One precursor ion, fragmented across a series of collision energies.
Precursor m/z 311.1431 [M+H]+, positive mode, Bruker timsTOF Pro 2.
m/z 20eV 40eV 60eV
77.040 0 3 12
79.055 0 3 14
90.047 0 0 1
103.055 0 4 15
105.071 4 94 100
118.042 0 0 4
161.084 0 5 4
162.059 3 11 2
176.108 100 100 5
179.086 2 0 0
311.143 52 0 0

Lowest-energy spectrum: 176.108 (C11H14NO+) on top. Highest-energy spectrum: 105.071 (C8H9+) on top.
{"formula": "C15H22N2O3S", "smiles": "CC(C(=O)NCCN1CCS(=O)(=O)CC1)c1ccccc1"}
